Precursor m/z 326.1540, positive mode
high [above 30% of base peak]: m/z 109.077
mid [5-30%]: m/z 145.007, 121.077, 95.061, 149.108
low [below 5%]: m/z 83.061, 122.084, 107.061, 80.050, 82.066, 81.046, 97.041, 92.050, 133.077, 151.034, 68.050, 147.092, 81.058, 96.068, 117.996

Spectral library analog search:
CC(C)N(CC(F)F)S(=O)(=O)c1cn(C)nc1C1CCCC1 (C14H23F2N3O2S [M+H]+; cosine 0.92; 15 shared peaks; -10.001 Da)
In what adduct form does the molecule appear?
[M+H]+
Give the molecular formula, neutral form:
C15H23N3O3S
Which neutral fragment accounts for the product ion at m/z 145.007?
C11H19NO
2D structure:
Cn1cc(S(=O)(=O)N2CC3(CCOC3)C2)c(C2CCCC2)n1
Name:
2-[(3-cyclopentyl-1-methyl-1H-pyrazol-4-yl)sulfonyl]-6-oxa-2-azaspiro[3.4]octane
Instrument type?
Bruker timsTOF Pro 2
Collision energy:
60 eV
CCS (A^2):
182.1
